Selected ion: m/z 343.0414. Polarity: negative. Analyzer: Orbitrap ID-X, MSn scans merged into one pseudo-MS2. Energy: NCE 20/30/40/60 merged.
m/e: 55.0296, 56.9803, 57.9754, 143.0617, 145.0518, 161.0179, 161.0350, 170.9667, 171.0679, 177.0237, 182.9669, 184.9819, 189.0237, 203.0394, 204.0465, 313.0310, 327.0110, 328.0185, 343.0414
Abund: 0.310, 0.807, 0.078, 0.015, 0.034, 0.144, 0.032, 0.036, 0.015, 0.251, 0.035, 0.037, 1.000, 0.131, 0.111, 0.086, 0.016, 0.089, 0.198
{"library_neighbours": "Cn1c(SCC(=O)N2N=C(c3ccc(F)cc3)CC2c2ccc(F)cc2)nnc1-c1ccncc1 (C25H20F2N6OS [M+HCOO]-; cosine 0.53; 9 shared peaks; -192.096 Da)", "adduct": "[M-H]-", "formula": "C16H13ClN4OS", "precursor_ion": "C16H12ClN4OS-", "smiles": "Cn1c(SCC(=O)c2ccc(Cl)cc2)nnc1-c1cccnc1"}
